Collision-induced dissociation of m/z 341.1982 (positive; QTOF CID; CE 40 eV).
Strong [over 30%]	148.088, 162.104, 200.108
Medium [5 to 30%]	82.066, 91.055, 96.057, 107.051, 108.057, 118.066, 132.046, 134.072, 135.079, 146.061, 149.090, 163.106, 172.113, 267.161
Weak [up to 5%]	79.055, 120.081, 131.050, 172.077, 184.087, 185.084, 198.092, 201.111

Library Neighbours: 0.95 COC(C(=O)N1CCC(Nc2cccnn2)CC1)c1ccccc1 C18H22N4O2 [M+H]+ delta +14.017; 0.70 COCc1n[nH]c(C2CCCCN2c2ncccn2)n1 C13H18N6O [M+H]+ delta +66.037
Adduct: [M+H]+
Neutral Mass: 340.1899
Formula: C19H24N4O2
Smiles: CCOC(C(=O)N1CCC(Nc2cccnn2)CC1)c1ccccc1
